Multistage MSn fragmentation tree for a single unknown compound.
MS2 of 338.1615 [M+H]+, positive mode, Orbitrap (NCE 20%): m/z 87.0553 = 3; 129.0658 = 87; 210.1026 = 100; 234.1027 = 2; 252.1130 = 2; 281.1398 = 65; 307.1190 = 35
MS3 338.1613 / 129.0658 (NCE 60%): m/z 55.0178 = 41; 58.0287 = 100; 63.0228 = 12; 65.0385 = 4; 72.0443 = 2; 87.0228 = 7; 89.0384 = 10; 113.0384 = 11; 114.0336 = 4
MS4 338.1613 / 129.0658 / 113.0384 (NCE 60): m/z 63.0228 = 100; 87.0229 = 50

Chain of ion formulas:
C18H20N5O2+, minus C13H11N3 gives C5H9N2O2+
1. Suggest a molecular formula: C18H19N5O2
2. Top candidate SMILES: CNC(=O)NCCC(=O)Nc1ccc(-n2ncc3ccccc32)cc1
